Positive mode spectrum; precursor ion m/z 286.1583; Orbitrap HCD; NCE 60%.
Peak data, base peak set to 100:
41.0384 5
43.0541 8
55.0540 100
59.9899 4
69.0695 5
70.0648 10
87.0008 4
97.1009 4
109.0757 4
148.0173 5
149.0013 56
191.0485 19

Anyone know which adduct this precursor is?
[M+H]+
Predicted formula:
C13H23N3O2S
Contained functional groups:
sulfonamide; imidazole
Translate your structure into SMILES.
CC(C)n1cnc(S(=O)(=O)NC2CCCC2(C)C)c1
